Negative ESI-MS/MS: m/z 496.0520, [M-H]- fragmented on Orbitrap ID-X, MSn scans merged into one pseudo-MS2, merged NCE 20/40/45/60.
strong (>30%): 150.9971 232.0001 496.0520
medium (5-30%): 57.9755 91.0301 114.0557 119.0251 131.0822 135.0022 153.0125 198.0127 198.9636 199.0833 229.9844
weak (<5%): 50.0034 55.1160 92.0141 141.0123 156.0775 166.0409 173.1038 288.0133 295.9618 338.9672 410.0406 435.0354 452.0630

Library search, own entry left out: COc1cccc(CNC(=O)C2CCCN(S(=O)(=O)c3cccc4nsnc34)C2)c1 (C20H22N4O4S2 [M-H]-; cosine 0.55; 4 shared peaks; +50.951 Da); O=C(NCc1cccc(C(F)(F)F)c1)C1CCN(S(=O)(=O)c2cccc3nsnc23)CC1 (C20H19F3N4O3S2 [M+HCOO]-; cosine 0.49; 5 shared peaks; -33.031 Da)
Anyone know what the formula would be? C17H19N7O5S3
Chemical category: Carboxylic acids and derivatives / Amino acids, peptides, and analogues
Structure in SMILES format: NC(N)=NCCCC(NC(=O)c1sccc1NS(=O)(=O)c1cccc2nsnc12)C(=O)O
